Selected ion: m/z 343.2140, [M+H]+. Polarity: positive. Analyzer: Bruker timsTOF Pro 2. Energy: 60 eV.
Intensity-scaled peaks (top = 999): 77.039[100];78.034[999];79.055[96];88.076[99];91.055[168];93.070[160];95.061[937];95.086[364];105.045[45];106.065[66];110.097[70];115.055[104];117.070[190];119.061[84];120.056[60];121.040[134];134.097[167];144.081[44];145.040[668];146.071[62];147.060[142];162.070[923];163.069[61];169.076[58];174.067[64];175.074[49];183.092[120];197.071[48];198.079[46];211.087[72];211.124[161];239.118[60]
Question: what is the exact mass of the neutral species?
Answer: 342.2056
Question: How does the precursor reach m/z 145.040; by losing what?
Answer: C11H22N2O
Question: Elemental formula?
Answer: C19H26N4O2
Question: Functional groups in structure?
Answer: tertiary amine; aniline nitrogen; pyridine; morpholine; pyrimidine
Question: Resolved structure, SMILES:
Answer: O=c1cc(NCC2(N3CCOCC3)CCCCC2)nc2ccccn12
Question: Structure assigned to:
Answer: 2-({[1-(morpholin-4-yl)cyclohexyl]methyl}amino)-4H-pyrido[1,2-a]pyrimidin-4-one
